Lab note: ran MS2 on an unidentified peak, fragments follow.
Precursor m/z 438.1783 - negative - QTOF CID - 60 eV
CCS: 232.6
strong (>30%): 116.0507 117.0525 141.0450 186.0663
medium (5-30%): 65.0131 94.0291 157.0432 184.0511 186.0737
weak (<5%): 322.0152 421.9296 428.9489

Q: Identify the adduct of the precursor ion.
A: [M+HCOO]-
Q: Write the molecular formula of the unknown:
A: C21H23N5O3
Q: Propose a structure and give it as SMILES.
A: CC(C)(C)Oc1ccc(CNC(=O)c2cc(C(N)=O)n(-c3ccccc3)n2)cn1
